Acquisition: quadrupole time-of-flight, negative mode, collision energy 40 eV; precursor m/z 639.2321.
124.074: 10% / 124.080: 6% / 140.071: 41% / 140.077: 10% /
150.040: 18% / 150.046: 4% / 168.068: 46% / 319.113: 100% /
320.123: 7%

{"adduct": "[2M-H]-", "neutral_mass": "320.1195", "formula": "C16H20N2O3S", "fragments": "168.068 C8H10NO3-, 140.071 C7H10NO2-", "smiles": "O=C(O)C1CCCN(CC(=O)N2CCSc3ccccc32)C1"}
